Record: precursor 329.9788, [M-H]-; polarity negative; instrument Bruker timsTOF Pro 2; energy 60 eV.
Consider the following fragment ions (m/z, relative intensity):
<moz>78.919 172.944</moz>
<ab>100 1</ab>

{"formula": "C12H11BrFNO4", "precursor_ion": "C12H10BrFNO4-", "fragments": "78.919 Br-", "smiles": "O=C(O)C1CN(C(=O)c2cc(Br)ccc2F)CCO1"}
